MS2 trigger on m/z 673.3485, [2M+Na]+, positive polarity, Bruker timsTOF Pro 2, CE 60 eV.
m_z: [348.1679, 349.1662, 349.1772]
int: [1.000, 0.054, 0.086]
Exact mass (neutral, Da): 325.1790. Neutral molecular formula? C19H23N3O2. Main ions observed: 348.1679 C19H23N3NaO2+.
